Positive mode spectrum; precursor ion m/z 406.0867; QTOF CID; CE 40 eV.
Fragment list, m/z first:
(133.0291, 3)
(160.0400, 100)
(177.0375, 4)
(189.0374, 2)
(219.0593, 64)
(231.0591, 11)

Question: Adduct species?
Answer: [M+H]+
Question: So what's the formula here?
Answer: C21H15N3O4S
Question: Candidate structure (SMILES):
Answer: O=C(CN1C(=O)c2ccccc2C1=O)Nc1nc(-c2ccc3c(c2)CCO3)cs1
